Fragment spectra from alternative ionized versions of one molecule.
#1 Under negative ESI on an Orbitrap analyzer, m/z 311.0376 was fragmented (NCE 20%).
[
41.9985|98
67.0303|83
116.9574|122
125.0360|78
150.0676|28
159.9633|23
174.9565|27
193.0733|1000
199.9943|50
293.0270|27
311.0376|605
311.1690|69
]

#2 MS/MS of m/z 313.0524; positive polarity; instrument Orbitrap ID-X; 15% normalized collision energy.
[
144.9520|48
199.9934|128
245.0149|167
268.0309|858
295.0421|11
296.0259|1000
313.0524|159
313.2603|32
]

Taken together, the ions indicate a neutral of 312.0449 from 311.0376 as [M-H]-; 312.0451 from 313.0524 as [M+H]+.
FORMULA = C12H13ClN4O2S
FRAGMENTS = from the [M+H]+ precursor, 296.0259 C12H11ClN3O2S+, 268.0309 C11H11ClN3OS+, 245.0149 C9H10ClN2O2S+, 199.9934 C8H7ClNOS+
SMILES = CC(Cn1cccn1)(NC(=O)c1cscc1Cl)C(N)=O
